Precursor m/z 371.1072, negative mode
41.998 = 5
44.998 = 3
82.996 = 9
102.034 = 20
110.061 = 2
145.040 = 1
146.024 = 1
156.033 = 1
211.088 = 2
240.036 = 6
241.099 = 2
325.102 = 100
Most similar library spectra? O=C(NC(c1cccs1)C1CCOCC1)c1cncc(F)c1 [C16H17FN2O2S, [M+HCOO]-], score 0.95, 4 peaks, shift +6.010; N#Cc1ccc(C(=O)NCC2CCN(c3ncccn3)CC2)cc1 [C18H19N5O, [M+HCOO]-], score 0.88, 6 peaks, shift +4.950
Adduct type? [M+HCOO]-
Formula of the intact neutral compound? C18H18N2O2S
Parent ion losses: CH2O2 (formic acid from the adduct) to 325.102
Functional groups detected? amide; nitrile; benzene ring; thiophene
2D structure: N(C(=O)c1cccc(C#N)c1)C(c1cccs1)C1CCOCC1
Instrument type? Orbitrap ID-X
Collision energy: NCE 15/20/60 merged
